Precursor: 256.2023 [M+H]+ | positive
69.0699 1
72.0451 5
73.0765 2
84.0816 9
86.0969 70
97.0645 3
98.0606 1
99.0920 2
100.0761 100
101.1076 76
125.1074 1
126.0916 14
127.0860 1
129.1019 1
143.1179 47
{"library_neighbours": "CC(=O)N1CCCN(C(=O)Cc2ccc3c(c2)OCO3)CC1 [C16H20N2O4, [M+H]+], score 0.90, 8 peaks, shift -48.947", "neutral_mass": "255.1947", "formula": "C13H25N3O2", "diagnostic_ions": "86.0969 = leucine/isoleucine immonium", "groups": "amide, primary amine", "smiles": "CC(=O)N1CCCN(C(=O)C(N)CC(C)C)CC1", "name": "(2S)-1-(4-acetyl-1,4-diazepan-1-yl)-2-amino-4-methylpentan-1-one", "instrument": "Bruker timsTOF Pro 2", "collision_energy": "40 eV", "ccs": "158.6"}
